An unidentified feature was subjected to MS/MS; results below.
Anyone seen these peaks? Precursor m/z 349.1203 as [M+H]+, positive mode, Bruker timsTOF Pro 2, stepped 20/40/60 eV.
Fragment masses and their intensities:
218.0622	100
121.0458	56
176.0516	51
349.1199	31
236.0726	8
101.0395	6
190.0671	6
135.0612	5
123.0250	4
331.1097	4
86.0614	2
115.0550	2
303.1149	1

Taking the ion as [M+H]+, the neutral mass is 349.1203 - 1.0073 = 348.1130 Da.
Mass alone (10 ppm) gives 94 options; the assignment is C17H17FN2O5, error +2.5 ppm, RDBE 10.
Given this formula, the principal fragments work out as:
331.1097 C17H16FN2O4+, loss of water (H2O)
218.0622 C12H9FNO2+, loss of C5H9NO3
190.0671 C11H9FNO+, loss of C6H9NO4
176.0516 C10H7FNO+, loss of C7H11NO4
Explained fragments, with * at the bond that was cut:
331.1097 *C(=O)C1COCCN1C(=O)CCc1ncc(-c2ccccc2F)o1
218.0622 *C(=O)CCc1ncc(-c2ccccc2F)o1
190.0671 *CCc1ncc(-c2ccccc2F)o1
176.0516 *Cc1ncc(-c2ccccc2F)o1
Structure: O=C(O)C1COCCN1C(=O)CCc1ncc(-c2ccccc2F)o1 (C17H17FN2O5).
